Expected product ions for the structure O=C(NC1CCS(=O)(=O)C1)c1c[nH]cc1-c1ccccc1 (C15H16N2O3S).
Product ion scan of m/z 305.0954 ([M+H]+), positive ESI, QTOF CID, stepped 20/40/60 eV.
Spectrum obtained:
mz | Height
:-: | :-:
115.0551 | 46
116.0495 | 3
140.0508 | 3
142.0655 | 6
170.0610 | 100
CCS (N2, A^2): 241.6
